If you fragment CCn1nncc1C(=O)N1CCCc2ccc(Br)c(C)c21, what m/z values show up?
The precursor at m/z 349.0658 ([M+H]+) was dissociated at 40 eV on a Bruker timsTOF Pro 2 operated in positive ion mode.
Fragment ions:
144.081:24 198.091:48 199.088:58 213.103:55 214.110:100 223.971:66 224.007:15 278.005:48
Ion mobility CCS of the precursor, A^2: 168.6
